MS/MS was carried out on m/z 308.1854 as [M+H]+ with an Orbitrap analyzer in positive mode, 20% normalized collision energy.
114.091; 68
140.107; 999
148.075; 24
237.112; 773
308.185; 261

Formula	C17H25NO4
Groups	ketone; methoxy; tertiary amine; benzene ring; pyrrolidine
Smiles	COc1cc(OC)c(C(=O)CCCN2CCCC2)c(OC)c1
Name	Buflomedil
